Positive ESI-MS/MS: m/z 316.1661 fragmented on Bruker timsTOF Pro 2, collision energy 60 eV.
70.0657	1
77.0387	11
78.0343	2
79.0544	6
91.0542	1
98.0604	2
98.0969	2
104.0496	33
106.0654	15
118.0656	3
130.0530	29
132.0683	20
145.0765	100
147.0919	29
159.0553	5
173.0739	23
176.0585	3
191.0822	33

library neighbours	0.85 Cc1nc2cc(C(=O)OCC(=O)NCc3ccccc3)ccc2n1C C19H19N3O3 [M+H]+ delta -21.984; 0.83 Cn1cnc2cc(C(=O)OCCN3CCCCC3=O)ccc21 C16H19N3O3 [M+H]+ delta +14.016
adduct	[M+H]+
formula	C17H21N3O3
diagnostic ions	77.0387 = phenyl
groups	ester, lactam, benzene ring, imidazole
smiles	CCN1CC(COC(=O)c2ccc3c(c2)nc(C)n3C)CC1=O
name	(1-ethyl-5-oxopyrrolidin-3-yl)methyl 1,2-dimethyl-1H-1,3-benzodiazole-5-carboxylate
